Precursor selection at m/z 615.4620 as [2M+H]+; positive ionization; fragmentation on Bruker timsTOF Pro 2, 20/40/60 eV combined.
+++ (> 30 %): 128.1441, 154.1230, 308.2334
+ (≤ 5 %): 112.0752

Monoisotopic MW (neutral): 307.2260
Best-fit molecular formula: C17H29N3O2
Formula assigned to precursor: C34H59N6O4+
Which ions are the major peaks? 308.2334 C17H30N3O2+, 154.1230 C9H16NO+, 128.1441 C8H18N+
Annotated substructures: urea
Putative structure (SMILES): Cc1noc(C)c1CCCNC(=O)N1CCC(C)CC(C)C1
